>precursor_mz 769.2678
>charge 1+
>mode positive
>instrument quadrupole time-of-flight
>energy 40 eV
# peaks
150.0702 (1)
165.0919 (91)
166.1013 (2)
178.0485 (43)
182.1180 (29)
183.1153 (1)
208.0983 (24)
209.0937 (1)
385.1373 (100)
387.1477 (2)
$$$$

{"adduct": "[2M+H]+", "formula": "C18H19F3N2O4", "groups": "methoxy; urea; benzene ring; trifluoromethyl", "smiles": "COc1ccc(CCNC(=O)Nc2ccc(OC(F)(F)F)cc2)cc1OC"}
